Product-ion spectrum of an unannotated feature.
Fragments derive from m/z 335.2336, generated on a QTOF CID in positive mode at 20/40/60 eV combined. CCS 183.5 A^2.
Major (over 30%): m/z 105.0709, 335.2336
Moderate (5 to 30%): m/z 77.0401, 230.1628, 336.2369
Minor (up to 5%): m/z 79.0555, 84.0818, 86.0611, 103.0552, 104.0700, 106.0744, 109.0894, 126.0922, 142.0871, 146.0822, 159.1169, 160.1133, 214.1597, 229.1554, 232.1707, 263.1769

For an [M+H]+ ion, the uncharged species has mass 335.2336 - 1.0073 = 334.2263 Da.
Neutral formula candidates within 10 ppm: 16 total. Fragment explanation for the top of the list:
C19H30N2O3 +2.0 ppm, 84%
C17H27FN6 -5.4 ppm, 69%
C24H30O -10.0 ppm, 57%
m/z 86.0611: C4H8NO+ (C19H30N2O3); unassigned (C17H27FN6).
Fragment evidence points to C19H30N2O3; deviation +2.0 ppm, 6 rings plus double bonds.
Candidate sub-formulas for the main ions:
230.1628 C11H22N2O3+, loss of C8H9
160.1133 C11H14N+, loss of C8H17NO3
126.0922 C7H12NO+, loss of C12H19NO2
105.0709 C8H9+, loss of C11H22N2O3
104.0700 C4H10NO2+, loss of C15H21NO
103.0552 C8H7+, loss of C11H24N2O3
79.0555 C6H7+, loss of C13H24N2O3
77.0401 C6H5+, loss of C13H26N2O3; phenyl
Confirmed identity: 2-({6,6-dimethyl-4-[(3-methylphenyl)methyl]morpholin-2-yl}methoxy)-N,N-dimethylacetamide, C19H30N2O3, Cc1cccc(CN2CC(COCC(=O)N(C)C)OC(C)(C)C2)c1
